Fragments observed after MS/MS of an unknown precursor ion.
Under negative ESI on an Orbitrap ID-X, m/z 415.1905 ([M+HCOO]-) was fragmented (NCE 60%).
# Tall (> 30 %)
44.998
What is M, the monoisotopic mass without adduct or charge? 370.1926. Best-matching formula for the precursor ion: C19H31N2O6S-. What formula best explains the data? C18H30N2O4S. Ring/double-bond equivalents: 5. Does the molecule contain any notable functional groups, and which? amide, sulfone, piperazine. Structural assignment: O=C(CCC1CCCCC1)N1CCN(C(=O)C2CCS(=O)(=O)C2)CC1.
